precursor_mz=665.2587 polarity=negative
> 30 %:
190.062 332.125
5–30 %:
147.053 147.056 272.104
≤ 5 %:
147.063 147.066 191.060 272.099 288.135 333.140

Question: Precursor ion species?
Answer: [2M-H]-
Question: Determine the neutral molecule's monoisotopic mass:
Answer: 333.1325
Question: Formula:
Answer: C16H19N3O5
Question: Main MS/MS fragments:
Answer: 332.125 C16H18N3O5-, 190.062 C9H8N3O2-, 147.056 C8H7N2O-
Question: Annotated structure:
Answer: Cn1c(=O)[nH]c2ccc(C(=O)NC3(CC(=O)O)CCOCC3)cc21
Question: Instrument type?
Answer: Bruker timsTOF Pro 2
Question: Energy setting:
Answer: 60 eV
Question: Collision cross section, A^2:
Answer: 239.2
